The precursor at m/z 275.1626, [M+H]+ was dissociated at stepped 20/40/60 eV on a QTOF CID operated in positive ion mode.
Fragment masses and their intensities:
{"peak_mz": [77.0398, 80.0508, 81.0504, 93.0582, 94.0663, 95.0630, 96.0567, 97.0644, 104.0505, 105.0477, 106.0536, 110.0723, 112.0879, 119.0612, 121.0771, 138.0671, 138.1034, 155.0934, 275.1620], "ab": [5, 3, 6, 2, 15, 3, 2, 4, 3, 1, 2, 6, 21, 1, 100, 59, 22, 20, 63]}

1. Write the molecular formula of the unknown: C13H18N6O
2. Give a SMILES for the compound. Cc1cc(NC(=O)NC2CCc3[nH]ncc3C2)nn1C
3. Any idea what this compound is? 3-(1,5-dimethyl-1H-pyrazol-3-yl)-1-(4,5,6,7-tetrahydro-1H-indazol-5-yl)urea
